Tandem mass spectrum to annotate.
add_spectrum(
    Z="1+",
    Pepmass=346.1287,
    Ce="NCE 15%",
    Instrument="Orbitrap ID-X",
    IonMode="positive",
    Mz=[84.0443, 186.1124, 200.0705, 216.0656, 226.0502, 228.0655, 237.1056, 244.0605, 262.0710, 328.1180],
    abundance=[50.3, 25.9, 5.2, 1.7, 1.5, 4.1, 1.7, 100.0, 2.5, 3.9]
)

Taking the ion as [M+H]+, the neutral mass is 346.1287 - 1.0073 = 345.1214 Da.
Of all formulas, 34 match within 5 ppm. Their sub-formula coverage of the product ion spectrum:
C9H21FN5O6P +0.2 ppm, 99%
C10H21ClFN5O5 -0.3 ppm, 99%
C18H19NO6 +0.5 ppm, 99%
C12H20N5O5P +3.5 ppm, 94%
C10H22F2N5O2PS +4.2 ppm, 98%
Fragment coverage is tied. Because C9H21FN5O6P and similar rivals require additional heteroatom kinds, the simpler C18H19NO6 is chosen (+0.5 ppm; RDBE 10).
Annotated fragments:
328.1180 C18H18NO5+, loss of water (H2O)
244.0605 C13H10NO4+, loss of C5H10O2
228.0655 C13H10NO3+, loss of C5H10O3
200.0705 C12H10NO2+, loss of C6H10O4
186.1124 C9H16NO3+, loss of C9H4O3
84.0443 C4H6NO+, loss of C14H14O5
Fragment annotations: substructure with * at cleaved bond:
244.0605 *C(=O)C1=C(C)NC2(O)c3ccccc3C(=O)C12O
186.1124 *NC(C)=C(*)C(=O)OCC1CCCO1
Formula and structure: C18H19NO6; CC1=C(C(=O)OCC2CCCO2)C2(O)C(=O)c3ccccc3C2(O)N1
